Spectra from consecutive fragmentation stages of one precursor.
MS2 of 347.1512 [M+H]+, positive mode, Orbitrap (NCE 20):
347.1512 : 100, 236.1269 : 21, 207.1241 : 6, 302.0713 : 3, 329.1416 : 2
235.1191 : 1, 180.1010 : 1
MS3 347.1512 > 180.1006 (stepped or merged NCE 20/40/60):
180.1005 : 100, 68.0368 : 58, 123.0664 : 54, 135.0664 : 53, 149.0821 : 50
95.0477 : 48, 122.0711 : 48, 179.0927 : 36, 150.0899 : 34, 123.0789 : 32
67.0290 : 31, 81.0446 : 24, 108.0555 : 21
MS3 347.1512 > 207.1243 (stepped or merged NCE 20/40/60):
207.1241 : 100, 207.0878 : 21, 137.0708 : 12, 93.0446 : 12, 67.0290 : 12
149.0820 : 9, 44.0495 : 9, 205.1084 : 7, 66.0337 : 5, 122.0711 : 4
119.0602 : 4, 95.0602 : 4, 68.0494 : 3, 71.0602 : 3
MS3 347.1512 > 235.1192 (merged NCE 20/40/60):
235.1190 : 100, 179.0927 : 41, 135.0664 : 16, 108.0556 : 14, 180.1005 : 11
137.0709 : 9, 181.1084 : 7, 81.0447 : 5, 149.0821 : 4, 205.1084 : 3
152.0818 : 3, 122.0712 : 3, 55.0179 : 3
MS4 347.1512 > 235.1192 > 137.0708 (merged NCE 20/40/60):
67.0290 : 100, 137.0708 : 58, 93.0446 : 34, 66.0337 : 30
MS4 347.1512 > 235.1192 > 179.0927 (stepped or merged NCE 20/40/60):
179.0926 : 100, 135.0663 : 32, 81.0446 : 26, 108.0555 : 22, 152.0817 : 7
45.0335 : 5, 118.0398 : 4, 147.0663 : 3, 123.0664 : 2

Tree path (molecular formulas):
C17H20FN4O3+ -(C9H8FO2)-> C8H12N4O+
C17H20FN4O3+ -(C7H5FO2)-> C10H15N4O+
C17H20FN4O3+ -(C6H5FO)-> C11H15N4O2+ -(C3H4O)-> C8H11N4O+
formula	C17H19FN4O3
smiles	CC(Oc1ccc(F)cc1)C(=O)Nc1cc(N2CCOCC2)ncn1
